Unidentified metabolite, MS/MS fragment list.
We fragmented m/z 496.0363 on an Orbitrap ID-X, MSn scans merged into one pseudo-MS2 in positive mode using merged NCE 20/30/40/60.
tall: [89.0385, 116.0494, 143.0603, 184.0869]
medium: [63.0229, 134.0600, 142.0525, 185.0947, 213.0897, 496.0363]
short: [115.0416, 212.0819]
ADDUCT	[M+H]+
FORMULA	C16H10F9N3O3S
SMILES	Cc1nnc2n1-c1ccccc1C(OS(=O)(=O)C(F)(F)C(F)(F)C(F)(F)C(F)(F)F)=CC2
